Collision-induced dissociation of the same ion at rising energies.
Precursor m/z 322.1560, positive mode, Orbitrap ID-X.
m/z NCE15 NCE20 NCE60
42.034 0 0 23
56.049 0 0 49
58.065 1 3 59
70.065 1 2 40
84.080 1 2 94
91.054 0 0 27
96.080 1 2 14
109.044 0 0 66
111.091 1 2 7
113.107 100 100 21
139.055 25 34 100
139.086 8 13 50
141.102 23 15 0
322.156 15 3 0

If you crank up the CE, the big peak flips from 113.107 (C6H13N2+) to 139.055 (C8H8FO+).
adduct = [M+H]+
fragments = 141.102 C7H13N2O+, 139.086 C7H11N2O+, 139.055 C8H8FO+, 113.107 C6H13N2+, 109.044 C7H6F+, 96.080 C6H10N+, 91.054 C7H7+, 84.080 C5H10N+
formula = C16H20FN3O3
smiles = COc1cc(F)cc(CNC(=O)N2CCN(C3CC3)C(=O)C2)c1
